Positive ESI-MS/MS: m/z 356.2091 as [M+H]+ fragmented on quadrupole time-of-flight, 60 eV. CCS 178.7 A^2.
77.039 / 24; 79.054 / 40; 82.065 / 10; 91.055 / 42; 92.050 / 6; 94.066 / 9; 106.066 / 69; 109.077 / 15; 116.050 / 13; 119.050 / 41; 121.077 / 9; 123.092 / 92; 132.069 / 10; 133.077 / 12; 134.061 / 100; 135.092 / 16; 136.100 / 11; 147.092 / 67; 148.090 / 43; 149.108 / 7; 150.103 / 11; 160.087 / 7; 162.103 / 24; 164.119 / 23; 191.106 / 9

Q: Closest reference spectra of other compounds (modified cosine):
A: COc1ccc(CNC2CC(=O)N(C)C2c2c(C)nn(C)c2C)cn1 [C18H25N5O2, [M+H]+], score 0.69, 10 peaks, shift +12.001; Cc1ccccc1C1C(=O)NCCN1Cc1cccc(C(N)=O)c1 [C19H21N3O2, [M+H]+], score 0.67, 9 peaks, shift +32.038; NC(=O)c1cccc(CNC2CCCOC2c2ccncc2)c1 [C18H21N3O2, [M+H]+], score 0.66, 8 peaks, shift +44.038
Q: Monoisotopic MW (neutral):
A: 355.2008
Q: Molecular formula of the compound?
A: C19H25N5O2
Q: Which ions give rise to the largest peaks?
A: 147.092 C9H11N2+; 134.061 C8H8NO+; 123.092 C7H11N2+; 106.066 C7H8N+; 91.055 C7H7+
Q: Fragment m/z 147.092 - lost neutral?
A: C10H15N3O2
Q: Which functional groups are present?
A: amide; lactam; secondary amine; benzene ring; pyrazole
Q: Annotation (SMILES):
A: Cc1nn(C)c(C)c1C1C(NCc2cccc(C(N)=O)c2)CC(=O)N1C
